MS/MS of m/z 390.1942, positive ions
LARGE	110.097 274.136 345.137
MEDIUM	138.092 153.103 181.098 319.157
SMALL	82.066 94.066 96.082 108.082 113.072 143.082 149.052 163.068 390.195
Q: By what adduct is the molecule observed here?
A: [M+H]+
Q: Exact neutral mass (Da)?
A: 389.1863
Q: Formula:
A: C19H24FN5O3
Q: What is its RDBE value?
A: 10
Q: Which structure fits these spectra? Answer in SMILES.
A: CCNC(=O)NC(=O)C(C)N1CCCC(c2nc(-c3ccc(F)cc3)no2)C1
Q: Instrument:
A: Bruker timsTOF Pro 2
Q: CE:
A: stepped 20/40/60 eV
Q: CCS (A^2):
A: 202.2
